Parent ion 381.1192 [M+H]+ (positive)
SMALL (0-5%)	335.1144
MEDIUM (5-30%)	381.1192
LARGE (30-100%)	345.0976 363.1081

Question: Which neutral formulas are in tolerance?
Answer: C19H16N4O5 (-0.4 ppm), C12H26Cl2N2O7 (+0.6 ppm), C19H22ClFN2OS (-1.6 ppm), C21H26Cl2S (-3.4 ppm); 72 CHNOPSFCl formulas within 5 ppm
Question: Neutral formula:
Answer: C19H16N4O5
Question: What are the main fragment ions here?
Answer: 363.1081 C19H15N4O4+, 345.0976 C19H13N4O3+
Question: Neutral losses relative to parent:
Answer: H2O (water) to 363.1081, H4O2 (two waters) to 345.0976
Question: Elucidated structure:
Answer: c1cc(Nc2ccnc(Nc3ccc(CC(=O)O)cc3)n2)cc(C(=O)O)c1O
Question: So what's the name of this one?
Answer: 5-))2-)4-(Carboxymethyl)anilino(pyrimidin-4-yl(amino(-2-hydroxybenzoic acid
Question: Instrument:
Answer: Orbitrap ID-X
Question: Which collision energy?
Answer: NCE 30
